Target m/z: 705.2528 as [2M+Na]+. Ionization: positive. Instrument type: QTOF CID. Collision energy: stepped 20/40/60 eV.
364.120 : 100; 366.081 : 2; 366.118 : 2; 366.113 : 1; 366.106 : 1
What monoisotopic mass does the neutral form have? 341.1310. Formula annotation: C17H19N5OS.
